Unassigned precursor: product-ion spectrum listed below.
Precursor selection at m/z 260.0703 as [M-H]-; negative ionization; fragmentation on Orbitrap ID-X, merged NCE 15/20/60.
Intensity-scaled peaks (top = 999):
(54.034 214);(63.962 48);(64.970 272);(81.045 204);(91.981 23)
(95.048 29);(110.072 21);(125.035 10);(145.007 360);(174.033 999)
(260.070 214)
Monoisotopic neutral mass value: 261.0783
What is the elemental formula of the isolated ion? C9H14N3O4S-
Which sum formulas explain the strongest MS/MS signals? 174.033 C5H8N3O2S-; 145.007 C4H5N2O2S-; 81.045 C4H5N2-; 64.970 HO2S-; 54.034 C3H4N-
Assignment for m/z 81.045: C4H5N2-
Q: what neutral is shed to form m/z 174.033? C4H6O2
Predicted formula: C9H15N3O4S
From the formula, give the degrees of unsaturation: 4
Which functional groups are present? carboxylic acid; sulfonamide; pyrazole
Structure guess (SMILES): CN(C(C)(C)C(=O)O)S(=O)(=O)c1ccnn1C
